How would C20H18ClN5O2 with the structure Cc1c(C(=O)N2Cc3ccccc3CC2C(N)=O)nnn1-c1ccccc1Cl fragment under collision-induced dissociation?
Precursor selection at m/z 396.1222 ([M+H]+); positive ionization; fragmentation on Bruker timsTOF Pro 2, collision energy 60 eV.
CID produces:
[108.0618,78];[130.0660,364];[152.0290,219];[154.0535,48];[163.0181,1000];[168.0810,78];
[218.1171,48];[235.1142,34];[268.1395,103]
Ion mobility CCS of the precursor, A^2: 274.0
